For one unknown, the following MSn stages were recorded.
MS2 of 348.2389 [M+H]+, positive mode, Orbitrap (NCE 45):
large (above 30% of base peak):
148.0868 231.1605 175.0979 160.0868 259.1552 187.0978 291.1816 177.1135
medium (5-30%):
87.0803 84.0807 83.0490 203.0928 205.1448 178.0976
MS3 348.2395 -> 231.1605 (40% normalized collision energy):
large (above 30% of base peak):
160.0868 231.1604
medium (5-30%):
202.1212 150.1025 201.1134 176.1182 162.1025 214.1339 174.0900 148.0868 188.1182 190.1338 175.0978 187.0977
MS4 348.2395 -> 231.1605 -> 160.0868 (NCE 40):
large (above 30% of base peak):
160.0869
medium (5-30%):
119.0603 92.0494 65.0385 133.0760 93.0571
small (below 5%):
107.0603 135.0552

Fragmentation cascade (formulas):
C18H30N5O2+ -(C5H11NO2)-> C13H19N4+ -(C4H9N)-> C9H10N3+
- Molecular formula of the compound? C18H29N5O2
- Which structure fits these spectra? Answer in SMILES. CCC(C)(OC)C(=O)N1CCc2nc(N3CCN(C)CC3)ncc2C1
